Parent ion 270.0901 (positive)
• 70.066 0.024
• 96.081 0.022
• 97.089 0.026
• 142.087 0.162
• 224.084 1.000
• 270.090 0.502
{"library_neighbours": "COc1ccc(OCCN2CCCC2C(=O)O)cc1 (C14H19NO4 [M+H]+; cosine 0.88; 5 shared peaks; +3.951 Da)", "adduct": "[M+H]+", "candidate_formulas": "C9H17FNO5P (-0.1 ppm), C8H13F2N3O5 (+1.8 ppm), C13H16ClNO3 (+3.5 ppm), C19H11NO (-4.6 ppm), C6H13ClFN7O2 (+9.3 ppm); 27 CHNOPSFCl formulas within 10 ppm", "formula": "C13H16ClNO3", "precursor_ion": "C13H17ClNO3+", "diagnostic_ions": "70.066 = pyrrolinium (proline/pyrrolidine immonium)", "rdbe": "6", "groups": "carboxylic acid; tertiary amine; benzene ring; pyrrolidine; aryl chloride", "smiles": "c1cc(Cl)ccc1OCCN1CCCC1C(=O)O", "instrument": "Bruker timsTOF Pro 2", "collision_energy": "20 eV"}
